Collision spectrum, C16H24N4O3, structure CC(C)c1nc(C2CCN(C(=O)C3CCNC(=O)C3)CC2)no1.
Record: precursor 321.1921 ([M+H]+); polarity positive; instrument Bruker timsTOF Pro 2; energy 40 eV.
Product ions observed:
80.0496 | 10
82.0650 | 18
98.0602 | 52
109.0761 | 40
126.0551 | 41
126.1032 | 80
127.0861 | 14
196.1447 | 100
Collision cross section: 172.6
